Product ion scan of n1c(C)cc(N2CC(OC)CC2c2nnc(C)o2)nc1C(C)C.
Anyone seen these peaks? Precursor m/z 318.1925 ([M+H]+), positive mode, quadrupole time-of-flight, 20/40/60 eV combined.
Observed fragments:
{318.1941, 100}(C16H24N5O2+) {234.1606, 14}(C13H20N3O+) {202.1343, 33}(C12H16N3+) {187.1104, 4}
{186.1030, 6}(C11H12N3+) {178.0980, 32}(C9H12N3O+) {176.1188, 5}(C10H14N3+) {163.0741, 10}
{162.0666, 9}(C8H8N3O+) {136.0968, 5} {135.0867, 4} {109.0765, 5}(C6H9N2+)
CCS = 179.1
